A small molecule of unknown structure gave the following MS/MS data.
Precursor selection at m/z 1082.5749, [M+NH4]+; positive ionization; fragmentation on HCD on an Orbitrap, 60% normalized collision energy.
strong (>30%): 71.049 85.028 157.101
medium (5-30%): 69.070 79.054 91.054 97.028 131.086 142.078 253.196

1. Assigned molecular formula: C51H84O23
2. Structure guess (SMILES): CC(CCC1(O)OC2CC3C4CC=C5CC(OC6OC(CO)C(OC7OC(CO)C(O)C(O)C7O)C(O)C6OC6OC(C)C(O)C(O)C6O)CCC5(C)C4CCC3(C)C2C1C)COC1OC(CO)C(O)C(O)C1O
3. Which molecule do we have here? Protodeltonin
4. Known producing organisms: Balanites aegyptiaca, Trigonella foenum-graecum, Dioscorea sinoparviflora, among others
